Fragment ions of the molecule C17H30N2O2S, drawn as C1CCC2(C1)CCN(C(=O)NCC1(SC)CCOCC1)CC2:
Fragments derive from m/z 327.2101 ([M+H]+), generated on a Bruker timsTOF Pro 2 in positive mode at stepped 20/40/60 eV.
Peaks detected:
79.0551 / 0.073
81.0708 / 0.285
95.0865 / 0.114
97.0658 / 0.252
121.1019 / 0.047
123.1176 / 0.103
140.1444 / 0.222
145.0691 / 0.222
166.1236 / 0.922
183.1500 / 0.234
279.2076 / 1.000
327.2110 / 0.753
CCS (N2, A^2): 183.6
